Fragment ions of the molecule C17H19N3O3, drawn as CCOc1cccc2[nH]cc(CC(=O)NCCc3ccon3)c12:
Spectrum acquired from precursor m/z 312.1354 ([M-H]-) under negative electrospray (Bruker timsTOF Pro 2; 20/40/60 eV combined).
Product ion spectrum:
**high, over 30%** 145.053 [C9H7NO-],217.098 [C12H13N2O2-],283.096 [C15H13N3O3-],312.136 [C17H18N3O3-]
**mid, 5 to 30%** 144.046 [C9H6NO-],171.032 [C10H5NO2-],188.059 [C10H8N2O2-],241.085,270.126 [C15H16N3O2-]
